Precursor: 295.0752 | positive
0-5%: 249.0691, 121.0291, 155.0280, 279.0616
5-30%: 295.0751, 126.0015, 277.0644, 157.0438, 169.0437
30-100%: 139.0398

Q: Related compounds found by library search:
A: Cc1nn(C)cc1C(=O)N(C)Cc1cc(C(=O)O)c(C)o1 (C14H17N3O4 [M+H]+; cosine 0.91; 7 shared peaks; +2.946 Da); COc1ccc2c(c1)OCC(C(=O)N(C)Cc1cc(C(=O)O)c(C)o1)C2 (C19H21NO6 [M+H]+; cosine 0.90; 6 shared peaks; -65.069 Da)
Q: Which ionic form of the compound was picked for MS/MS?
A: [M+H]+
Q: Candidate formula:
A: C13H14N2O4S
Q: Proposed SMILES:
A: Cc1ncsc1C(=O)N(C)Cc1cc(C(=O)O)c(C)o1
Q: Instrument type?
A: Bruker timsTOF Pro 2
Q: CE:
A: 20 eV
Q: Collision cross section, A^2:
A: 168.1
